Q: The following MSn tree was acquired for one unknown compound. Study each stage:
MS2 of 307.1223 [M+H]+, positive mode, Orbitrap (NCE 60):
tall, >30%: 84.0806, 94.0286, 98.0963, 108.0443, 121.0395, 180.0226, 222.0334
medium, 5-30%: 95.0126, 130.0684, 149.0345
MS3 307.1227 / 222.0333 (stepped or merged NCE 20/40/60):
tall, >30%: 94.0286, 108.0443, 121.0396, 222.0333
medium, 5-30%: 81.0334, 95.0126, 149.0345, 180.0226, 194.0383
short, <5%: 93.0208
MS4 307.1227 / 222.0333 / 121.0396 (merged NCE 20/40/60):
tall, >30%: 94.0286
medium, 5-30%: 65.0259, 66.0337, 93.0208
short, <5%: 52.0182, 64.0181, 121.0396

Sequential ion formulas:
C14H19N4O2S+, minus C5H11N gives C9H8N3O2S+
What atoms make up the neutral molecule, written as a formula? C14H18N4O2S
In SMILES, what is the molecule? Cn1c(SCC(=O)N2CCCCC2)nnc1-c1ccco1
Which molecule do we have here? 5-(2-furyl)-4-methyl-4H-1,2,4-triazol-3-yl 2-oxo-2-(1-piperidinyl)ethyl sulfide
